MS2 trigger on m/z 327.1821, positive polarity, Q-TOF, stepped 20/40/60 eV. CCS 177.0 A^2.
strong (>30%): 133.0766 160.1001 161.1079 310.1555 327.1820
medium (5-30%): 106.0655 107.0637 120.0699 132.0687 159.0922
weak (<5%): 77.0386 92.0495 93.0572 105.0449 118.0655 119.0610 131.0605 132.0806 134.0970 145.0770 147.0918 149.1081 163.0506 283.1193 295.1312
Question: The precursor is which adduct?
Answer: [M+H]+
Question: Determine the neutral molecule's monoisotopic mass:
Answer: 326.1743
Question: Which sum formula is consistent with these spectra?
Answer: C18H22N4O2
Question: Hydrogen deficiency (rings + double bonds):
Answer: 10
Question: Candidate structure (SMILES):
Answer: COc1ccc(C(N)=O)cc1NCc1ccc(N2CCCC2)nc1
